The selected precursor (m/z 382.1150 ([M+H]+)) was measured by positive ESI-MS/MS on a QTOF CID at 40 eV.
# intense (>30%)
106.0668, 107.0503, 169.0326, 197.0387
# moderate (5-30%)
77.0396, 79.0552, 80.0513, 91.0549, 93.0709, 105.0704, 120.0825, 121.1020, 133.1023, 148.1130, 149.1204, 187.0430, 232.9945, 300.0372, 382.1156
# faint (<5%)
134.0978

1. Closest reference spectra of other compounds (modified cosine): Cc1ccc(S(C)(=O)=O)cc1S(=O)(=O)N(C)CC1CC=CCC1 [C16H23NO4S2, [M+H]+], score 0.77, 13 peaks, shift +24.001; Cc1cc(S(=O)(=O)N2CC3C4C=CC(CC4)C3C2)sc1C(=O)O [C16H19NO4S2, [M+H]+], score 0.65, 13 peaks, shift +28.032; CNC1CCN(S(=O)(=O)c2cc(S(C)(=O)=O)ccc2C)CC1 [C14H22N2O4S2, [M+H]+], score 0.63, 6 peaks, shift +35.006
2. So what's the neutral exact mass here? 381.1069
3. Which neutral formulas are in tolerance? C18H23NO4S2 (+2.3 ppm), C11H15F4N9S (-7.9 ppm), C14H25ClN3O3PS (+9.0 ppm); 131 CHNOPSFCl formulas within 10 ppm
4. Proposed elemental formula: C18H23NO4S2
5. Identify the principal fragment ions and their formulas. 169.0326 C8H9O2S+; 149.1204 C10H15N+; 148.1130 C10H14N+; 121.1020 C9H13+; 93.0709 C7H9+
6. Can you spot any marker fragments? 77.0396 = phenyl
7. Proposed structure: Cc1ccc(S(C)(=O)=O)cc1S(=O)(=O)N1CC2C3C=CC(CC3)C2C1
